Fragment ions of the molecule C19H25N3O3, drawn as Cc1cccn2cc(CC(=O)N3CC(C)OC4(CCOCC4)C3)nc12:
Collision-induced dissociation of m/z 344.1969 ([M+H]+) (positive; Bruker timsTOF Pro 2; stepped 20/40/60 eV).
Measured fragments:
mass/charge | relative abundance
92.0497 | 4
97.0649 | 2
119.0609 | 15
145.0768 | 100
172.1341 | 2
173.0717 | 16
191.0821 | 4
230.1290 | 4
326.1864 | 8
344.1975 | 85
Ion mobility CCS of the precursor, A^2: 187.8
